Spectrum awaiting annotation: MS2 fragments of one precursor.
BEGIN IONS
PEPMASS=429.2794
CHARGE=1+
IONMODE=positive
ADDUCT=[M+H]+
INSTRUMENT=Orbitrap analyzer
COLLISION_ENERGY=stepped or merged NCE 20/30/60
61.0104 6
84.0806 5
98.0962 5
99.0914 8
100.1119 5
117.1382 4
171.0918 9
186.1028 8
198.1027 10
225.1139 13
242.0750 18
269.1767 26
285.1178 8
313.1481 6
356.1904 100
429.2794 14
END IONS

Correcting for [M+H]+, the parent compound comes out at 429.2794 - 1.0073 = 428.2721 Da.
Got 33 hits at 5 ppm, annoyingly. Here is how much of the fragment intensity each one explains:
C23H36N6S -0.2 ppm, 100%
C19H41FN2O5S +0.2 ppm, 85%
C25H37ClN4 +3.4 ppm, 86%
Peak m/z 242.0750 is consistent with C13H12N3S+, a subformula of C23H36N6S but not of C25H37ClN4.
The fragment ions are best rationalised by C23H36N6S (delta -0.2 ppm, RDBE 9).
Breaking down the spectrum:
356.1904 C19H26N5S+, loss of diethylamine (C4H11N)
313.1481 C17H21N4S+, loss of C6H16N2
285.1178 C15H17N4S+, loss of C8H20N2
269.1767 C16H21N4+, loss of C7H16N2S
242.0750 C13H12N3S+, loss of C10H25N3
198.1027 C12H12N3+, loss of C11H25N3S
186.1028 C11H12N3+, loss of C12H25N3S
171.0918 C11H11N2+, loss of C12H26N4S
99.0914 C5H11N2+, loss of C18H26N4S
Suggested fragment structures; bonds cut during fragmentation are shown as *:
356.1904 *CCNC(=S)Nc1ccc2nc(N3CCN(CC)CC3)cc(C)c2c1
313.1481 *C(=S)Nc1ccc2nc(N3CCN(CC)CC3)cc(C)c2c1
269.1767 *Nc1ccc2nc(N3CCN(CC)CC3)cc(C)c2c1
242.0750 *CCNC(=S)Nc1ccc2nc(*)cc(C)c2c1
Top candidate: D-I03, C23H36N6S, SMILES CCN(CC)CCNC(=S)Nc1ccc2nc(N3CCN(CC)CC3)cc(C)c2c1
